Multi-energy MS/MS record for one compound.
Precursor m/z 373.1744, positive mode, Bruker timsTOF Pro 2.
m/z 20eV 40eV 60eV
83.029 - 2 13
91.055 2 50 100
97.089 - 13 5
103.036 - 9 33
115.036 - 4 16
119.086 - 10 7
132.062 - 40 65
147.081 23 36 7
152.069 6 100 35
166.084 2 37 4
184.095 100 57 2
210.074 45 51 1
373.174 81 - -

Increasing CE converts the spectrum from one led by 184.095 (C7H13F3NO+) to one led by 91.055 (C7H7+).
Adduct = [M+H]+
Fragments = 210.074 C8H11F3NO2+; 184.095 C7H13F3NO+; 166.084 C7H11F3N+; 152.069 C6H9F3N+; 132.062 C6H8F2N+; 119.086 C9H11+; 115.036 C6H5F2+; 103.036 C5H5F2+
Formula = C18H23F3N2O3
Smiles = COC1(C(F)(F)F)CCN(C(=O)NC(C)C2COc3ccccc32)CC1
